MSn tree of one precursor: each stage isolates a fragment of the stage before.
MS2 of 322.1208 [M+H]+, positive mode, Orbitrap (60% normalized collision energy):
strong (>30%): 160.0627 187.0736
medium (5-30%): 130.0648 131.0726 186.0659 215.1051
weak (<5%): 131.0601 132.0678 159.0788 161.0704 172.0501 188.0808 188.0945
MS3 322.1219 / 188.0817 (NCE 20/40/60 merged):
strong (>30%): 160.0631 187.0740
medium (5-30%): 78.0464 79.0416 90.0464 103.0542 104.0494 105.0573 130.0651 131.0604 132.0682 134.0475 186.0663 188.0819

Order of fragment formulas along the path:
C15H20N3O3S+, minus C5H10O2S gives C10H10N3O+
{"formula": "C15H19N3O3S", "smiles": "CCCS(=O)(=O)Nc1cccc(-c2ccc(OCC)nn2)c1"}
